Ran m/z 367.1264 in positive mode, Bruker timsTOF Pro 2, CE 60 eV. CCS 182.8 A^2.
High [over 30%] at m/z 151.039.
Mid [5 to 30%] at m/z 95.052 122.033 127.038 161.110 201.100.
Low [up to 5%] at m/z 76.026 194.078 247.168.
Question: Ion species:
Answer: [M+Na]+
Question: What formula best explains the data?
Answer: C18H20N2O5
Question: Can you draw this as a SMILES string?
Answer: COc1ccc(C(=O)NCCOc2cccc(NC(C)=O)c2)c(O)c1
